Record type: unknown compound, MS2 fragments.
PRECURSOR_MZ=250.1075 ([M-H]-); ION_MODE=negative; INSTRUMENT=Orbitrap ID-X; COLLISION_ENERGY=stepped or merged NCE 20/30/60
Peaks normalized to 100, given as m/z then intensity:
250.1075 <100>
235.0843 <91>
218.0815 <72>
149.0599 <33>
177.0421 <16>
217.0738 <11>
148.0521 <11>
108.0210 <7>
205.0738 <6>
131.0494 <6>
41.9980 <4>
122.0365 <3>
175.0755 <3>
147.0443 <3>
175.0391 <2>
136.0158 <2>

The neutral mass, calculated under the [M-H]- assumption, is 250.1075 + 1.0073 = 251.1148 Da.
Even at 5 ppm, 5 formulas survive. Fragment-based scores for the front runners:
C7H18N5O3P +0.2 ppm, 35%
C8H18ClN5O2 -0.5 ppm, 4%
C11H19F2NOS -3.0 ppm, 9%
C13H17NO4 -3.9 ppm, 62%
The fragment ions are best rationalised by C13H17NO4 (delta -3.9 ppm, RDBE 6).
Annotated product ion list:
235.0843 C12H13NO4-, loss of a methyl radical (CH3)
218.0815 C12H12NO3-, loss of methanol (CH4O)
217.0738 C12H11NO3-, loss of CH5O
205.0738 C11H11NO3-, loss of C2H5O
177.0421 C9H7NO3-, loss of C4H9O
149.0599 C9H9O2-, loss of C4H7NO2
148.0521 C9H8O2-, loss of C4H8NO2
131.0494 C9H7O-, loss of C4H9NO3
41.9980 CNO-, loss of C12H16O3; cyanate
Explained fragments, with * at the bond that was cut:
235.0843 *Oc1cc(CC=C)cc(C(=O)NCCO)c1O
205.0738 *NC(=O)c1cc(CC=C)cc(OC)c1O
149.0599 *Oc1cc(CC=C)cc(*)c1O
148.0521 *Oc1cc(CC=C)cc(*)c1O
So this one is Alibendol, C13H17NO4, with SMILES C=CCc1cc(OC)c(O)c(C(=O)NCCO)c1.
